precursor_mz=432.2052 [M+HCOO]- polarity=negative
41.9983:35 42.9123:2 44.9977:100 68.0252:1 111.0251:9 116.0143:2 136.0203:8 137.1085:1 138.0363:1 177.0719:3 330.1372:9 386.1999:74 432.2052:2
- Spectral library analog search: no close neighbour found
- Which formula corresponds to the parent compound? C20H26FN5O2
- Annotate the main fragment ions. 386.1999 C20H25FN5O2-, 330.1372 C16H17FN5O2-, 41.9983 CNO-
- Hallmark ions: 41.9983 = cyanate
- Deduced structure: n1(CC2CCN(C(=O)NC3CC(C)(C)Oc4cc(F)ccc43)CC2)ccnn1
- Instrument: Orbitrap ID-X, MSn scans merged into one pseudo-MS2
- Energy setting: stepped or merged NCE 15/20/40/60
